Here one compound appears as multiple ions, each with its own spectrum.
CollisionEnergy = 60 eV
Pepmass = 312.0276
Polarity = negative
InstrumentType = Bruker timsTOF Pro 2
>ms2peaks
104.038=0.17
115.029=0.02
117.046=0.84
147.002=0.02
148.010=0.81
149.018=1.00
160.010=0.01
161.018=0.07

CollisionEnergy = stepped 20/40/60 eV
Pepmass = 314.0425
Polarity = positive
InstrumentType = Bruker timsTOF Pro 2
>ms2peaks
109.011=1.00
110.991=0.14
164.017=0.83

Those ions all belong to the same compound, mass 313.0349 from 312.0276 as [M-H]-, 313.0352 from 314.0425 as [M+H]+.
Determine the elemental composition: C15H11N3OS2. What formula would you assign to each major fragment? from the [M-H]- precursor, 161.018 C8H5N2S-, 149.018 C7H5N2S-, 148.010 C7H4N2S-, 117.046 C7H5N2-. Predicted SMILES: c1csc(-c2cnc(CSc3nc4ccccc4[nH]3)o2)c1.
